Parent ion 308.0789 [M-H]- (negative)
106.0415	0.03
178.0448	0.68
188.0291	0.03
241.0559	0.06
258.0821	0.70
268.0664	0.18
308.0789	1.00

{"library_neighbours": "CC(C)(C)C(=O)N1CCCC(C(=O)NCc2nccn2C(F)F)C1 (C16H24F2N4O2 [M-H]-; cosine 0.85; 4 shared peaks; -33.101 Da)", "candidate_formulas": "C13H13F2N5S (+0.7 ppm), C12H15ClF3N3O (+1.9 ppm), C11H15F3N3O2P (+2.5 ppm), C11H20Cl2F3NO (-4.0 ppm); 25 CHNOPSFCl formulas within 5 ppm", "formula": "C13H13F2N5S", "fragments": "268.0664 C13H10N5S-, 258.0821 C12H12N5S-, 241.0559 C12H9N4S-, 178.0448 C8H8N3S-", "smiles": "Cc1sc2ncnc(NCc3nccn3C(F)F)c2c1C", "instrument": "Orbitrap ID-X", "collision_energy": "NCE 20"}
